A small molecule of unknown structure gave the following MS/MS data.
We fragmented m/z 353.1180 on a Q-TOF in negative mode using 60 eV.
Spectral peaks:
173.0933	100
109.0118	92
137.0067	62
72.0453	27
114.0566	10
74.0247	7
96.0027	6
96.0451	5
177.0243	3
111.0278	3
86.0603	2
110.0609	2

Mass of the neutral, [M-H]- basis: 353.1180 + 1.0073 = 354.1253 Da
Formula: C16H22N2O5S, +0.9 ppm, RDBE 7 (one of 91 candidates at 10 ppm).
Here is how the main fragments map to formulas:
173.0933 C7H13N2O3-, loss of C9H8O2S
137.0067 C7H5OS-, loss of C9H16N2O4
114.0566 C5H8NO2-, loss of C11H13NO3S
109.0118 C6H5S-, loss of C10H16N2O5
96.0027 C5H4S-, loss of C11H17N2O5
74.0247 C2H4NO2-, loss of C14H17NO3S; glycinate
72.0453 C3H6NO-, loss of C13H15NO4S
Suggested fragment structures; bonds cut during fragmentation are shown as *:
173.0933 *N1CCOC(CN(*)CC(=O)O)C1
137.0067 *C(=O)Cc1ccc(C)s1
109.0118 *Cc1ccc(C)s1
96.0027 *c1ccc(C)s1
Final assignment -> 2-[N-({4-[2-(5-methylthiophen-2-yl)acetyl]morpholin-2-yl}methyl)acetamido]acetic acid, C16H22N2O5S, CC(=O)N(CC(=O)O)CC1CN(C(=O)Cc2ccc(C)s2)CCO1
